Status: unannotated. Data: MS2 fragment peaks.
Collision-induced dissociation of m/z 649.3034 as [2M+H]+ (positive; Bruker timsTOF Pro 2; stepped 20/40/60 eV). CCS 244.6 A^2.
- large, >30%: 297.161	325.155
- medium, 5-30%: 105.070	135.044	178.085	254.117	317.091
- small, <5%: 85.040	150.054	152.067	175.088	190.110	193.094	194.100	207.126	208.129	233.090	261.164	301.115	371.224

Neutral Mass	324.1474
Precursor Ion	C38H41N4O6+
Fragments	325.155 C19H21N2O3+, 297.161 C18H21N2O2+, 254.117 C16H16NO2+, 178.085 C10H12NO2+, 175.088 C10H11N2O+, 135.044 C8H7O2+, 105.070 C8H9+, 85.040 C3H5N2O+
Formula	C19H20N2O3
Rdbe	11
Groups	carboxylic acid, lactam, tertiary amine, benzene ring, piperazine
Smiles	Cc1ccccc1C1C(=O)NCCN1Cc1ccc(C(=O)O)cc1
